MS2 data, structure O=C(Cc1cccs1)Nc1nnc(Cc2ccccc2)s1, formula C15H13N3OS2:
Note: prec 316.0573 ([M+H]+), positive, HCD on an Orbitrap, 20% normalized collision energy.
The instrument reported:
MZ  Height
316.0569  100
192.0588  78
218.0381  17
125.0053  4
97.0105  2
